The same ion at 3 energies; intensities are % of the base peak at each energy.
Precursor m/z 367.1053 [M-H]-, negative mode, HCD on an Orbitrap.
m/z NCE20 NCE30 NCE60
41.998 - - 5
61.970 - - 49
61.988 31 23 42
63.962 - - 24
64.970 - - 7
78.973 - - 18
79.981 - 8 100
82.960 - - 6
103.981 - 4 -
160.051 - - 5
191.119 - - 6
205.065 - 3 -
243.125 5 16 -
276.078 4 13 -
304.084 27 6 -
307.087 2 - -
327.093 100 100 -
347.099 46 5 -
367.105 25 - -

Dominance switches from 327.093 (C13H16FN4O3S-) to 79.981 (H2NO2S-) across the collision energy range.
1. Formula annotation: C13H19F3N4O3S
2. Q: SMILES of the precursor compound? Cc1nn(CC(F)(F)F)cc1C(=O)N1CCCC(CS(N)(=O)=O)C1
